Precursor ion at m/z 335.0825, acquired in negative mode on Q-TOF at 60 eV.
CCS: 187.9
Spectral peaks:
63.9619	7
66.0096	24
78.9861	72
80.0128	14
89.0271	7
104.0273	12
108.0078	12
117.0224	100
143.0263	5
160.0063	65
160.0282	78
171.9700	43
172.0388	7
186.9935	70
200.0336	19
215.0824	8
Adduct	[M-H]-
Precursor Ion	C14H15N4O4S-
Fragments	186.9935 C4H3N4O3S-, 117.0224 C2H5N4S-, 78.9861 CH3O2S-
Formula	C14H16N4O4S
Rdbe	9
Smiles	CS(=O)(=O)c1nnc(NC(=O)c2ccc(OCC3CC3)cc2)[nH]1
